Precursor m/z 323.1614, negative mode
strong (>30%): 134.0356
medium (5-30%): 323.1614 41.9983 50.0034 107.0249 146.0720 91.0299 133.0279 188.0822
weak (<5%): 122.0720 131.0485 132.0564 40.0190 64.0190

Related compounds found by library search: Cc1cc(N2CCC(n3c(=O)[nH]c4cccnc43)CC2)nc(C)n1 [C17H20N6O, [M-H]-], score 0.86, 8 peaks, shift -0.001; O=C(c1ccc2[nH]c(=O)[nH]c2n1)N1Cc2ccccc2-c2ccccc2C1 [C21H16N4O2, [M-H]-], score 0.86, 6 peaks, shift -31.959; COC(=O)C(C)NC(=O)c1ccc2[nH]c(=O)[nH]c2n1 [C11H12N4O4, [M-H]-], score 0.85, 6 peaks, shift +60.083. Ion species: [M-H]-. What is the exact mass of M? 324.1699. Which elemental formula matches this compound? C17H20N6O. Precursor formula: C17H19N6O-. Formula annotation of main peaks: 146.0720 C8H8N3-; 134.0356 C6H4N3O-; 41.9983 CNO-. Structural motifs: pyridine, piperidine, imidazole, pyrimidine. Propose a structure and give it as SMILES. CCc1cc(N2CCC(n3c(=O)[nH]c4cccnc43)CC2)ncn1. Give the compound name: 3-[1-(6-ethylpyrimidin-4-yl)piperidin-4-yl]-1H,2H,3H-imidazo[4,5-b]pyridin-2-one. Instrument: Orbitrap ID-X, MSn scans merged into one pseudo-MS2. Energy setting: stepped or merged NCE 20/40/45/60.
